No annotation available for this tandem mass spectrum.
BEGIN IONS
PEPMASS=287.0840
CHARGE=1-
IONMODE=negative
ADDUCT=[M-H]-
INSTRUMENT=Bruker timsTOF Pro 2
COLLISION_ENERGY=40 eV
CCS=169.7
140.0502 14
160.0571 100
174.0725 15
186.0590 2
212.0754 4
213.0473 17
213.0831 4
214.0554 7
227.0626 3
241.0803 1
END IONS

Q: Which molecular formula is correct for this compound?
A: C15H13FN2O3
Q: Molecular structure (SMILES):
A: Cc1cc(C(=O)NC2(C(=O)O)CC2)c2ccc(F)cc2n1
